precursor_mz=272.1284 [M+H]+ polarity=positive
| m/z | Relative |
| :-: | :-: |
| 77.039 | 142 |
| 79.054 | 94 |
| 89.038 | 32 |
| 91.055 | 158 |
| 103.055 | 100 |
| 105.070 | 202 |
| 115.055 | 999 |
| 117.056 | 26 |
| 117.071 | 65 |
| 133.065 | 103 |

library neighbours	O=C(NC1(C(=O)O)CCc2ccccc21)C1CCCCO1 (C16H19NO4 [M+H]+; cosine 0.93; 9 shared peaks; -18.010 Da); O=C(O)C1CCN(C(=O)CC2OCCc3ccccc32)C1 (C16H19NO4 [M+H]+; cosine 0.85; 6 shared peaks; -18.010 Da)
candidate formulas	C8H19ClFN5O2 (0.0 ppm), C16H17NO3 (+1.0 ppm), C10H23Cl2N3O (-2.6 ppm), C10H18N5O2P (+4.8 ppm), C10H22ClNO5 (+9.1 ppm); 21 CHNOPSFCl formulas within 10 ppm
formula	C16H17NO3
fragments	133.065 C9H9O+; 117.071 C9H9+; 115.055 C9H7+; 105.070 C8H9+; 103.055 C8H7+; 91.055 C7H7+; 79.054 C6H7+; 77.039 C6H5+
smiles	O=C(NC1CC(C(=O)O)c2ccccc21)C1CC=CC1
instrument	Bruker timsTOF Pro 2
collision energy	60 eV
ccs	159.8
